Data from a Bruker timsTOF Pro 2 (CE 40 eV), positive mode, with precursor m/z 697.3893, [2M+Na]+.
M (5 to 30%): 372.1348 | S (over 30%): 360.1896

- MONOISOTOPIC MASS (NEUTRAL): 337.2002
- Give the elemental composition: C17H27N3O4
- What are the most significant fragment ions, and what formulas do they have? 360.1896 C17H27N3NaO4+
